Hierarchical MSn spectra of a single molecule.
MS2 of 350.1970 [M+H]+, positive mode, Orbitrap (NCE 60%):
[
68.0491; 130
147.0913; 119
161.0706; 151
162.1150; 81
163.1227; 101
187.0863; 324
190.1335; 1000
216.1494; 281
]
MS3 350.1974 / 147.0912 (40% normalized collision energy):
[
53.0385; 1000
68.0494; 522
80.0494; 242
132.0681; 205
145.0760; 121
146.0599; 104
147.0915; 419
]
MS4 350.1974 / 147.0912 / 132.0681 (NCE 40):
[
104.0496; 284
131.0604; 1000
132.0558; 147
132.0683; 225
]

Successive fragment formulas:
C20H24N5O+, minus C11H13N3O gives C9H11N2+, minus CH3 gives C8H8N2+
FORMULA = C20H23N5O
SMILES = CCc1cc(N2CCN(c3nc4ccccc4o3)CC2)nc(C2CC2)n1
